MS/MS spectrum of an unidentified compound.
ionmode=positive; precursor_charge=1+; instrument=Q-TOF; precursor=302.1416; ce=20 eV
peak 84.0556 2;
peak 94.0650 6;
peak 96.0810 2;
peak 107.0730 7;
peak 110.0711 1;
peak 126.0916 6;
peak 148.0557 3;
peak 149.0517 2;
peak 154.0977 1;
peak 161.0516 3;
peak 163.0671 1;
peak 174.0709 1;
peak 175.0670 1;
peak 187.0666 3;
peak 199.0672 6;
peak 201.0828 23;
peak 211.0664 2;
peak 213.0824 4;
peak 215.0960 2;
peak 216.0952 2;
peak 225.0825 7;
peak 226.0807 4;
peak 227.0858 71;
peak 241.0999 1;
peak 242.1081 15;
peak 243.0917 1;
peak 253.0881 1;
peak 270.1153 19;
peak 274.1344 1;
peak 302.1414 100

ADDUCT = [M+H]+
PRECURSOR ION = C15H17FN5O+
FRAGMENTS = 270.1153 C14H13FN5+, 201.0828 C12H10FN2+, 199.0672 C12H8FN2+
FORMULA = C15H16FN5O
RDBE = 10
SMILES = COC1CN(c2ccc(F)cc2C#N)CC1c1cn(C)nn1
